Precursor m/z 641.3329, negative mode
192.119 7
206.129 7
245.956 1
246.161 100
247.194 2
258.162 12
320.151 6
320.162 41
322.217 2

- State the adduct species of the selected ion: [2M-H]-
- So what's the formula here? C16H23N3O4
- Give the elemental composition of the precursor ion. C32H45N6O8-
- Key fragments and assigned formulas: 320.162 C16H22N3O4-, 258.162 C15H20N3O-, 246.161 C14H20N3O-
- Degree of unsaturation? 7
- Key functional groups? carboxylic acid; amide; tertiary amine; piperazine
- Connectivity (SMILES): O1CCC(C(=O)O)(N2CCN(C(=O)c3ccc(C)n3C)CC2)C1
- Which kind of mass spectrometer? Bruker timsTOF Pro 2
- Collision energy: 60 eV
- Collision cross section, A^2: 264.7
